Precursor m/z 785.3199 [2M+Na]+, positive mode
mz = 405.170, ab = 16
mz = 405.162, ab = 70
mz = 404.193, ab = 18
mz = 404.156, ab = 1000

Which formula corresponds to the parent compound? C19H22F3N3O2. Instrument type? Bruker timsTOF Pro 2. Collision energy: 60 eV. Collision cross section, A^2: 273.1.
